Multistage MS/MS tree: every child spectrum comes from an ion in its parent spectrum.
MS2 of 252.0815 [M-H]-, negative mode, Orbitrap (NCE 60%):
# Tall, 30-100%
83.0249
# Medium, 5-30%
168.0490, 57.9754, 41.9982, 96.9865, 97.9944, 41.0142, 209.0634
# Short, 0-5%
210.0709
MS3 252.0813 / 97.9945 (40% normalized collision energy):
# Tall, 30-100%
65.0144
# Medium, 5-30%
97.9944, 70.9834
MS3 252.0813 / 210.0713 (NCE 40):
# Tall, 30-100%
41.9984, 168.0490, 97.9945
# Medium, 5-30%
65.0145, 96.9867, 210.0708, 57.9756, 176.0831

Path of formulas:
C11H14N3O2S-, minus C8H12NO2 gives C3H2N2S-
C11H14N3O2S-, minus C2H2O gives C9H12N3OS-
{"formula": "C11H15N3O2S", "smiles": "CC(=O)Nc1nc(C(=O)N2CCCCC2)cs1"}
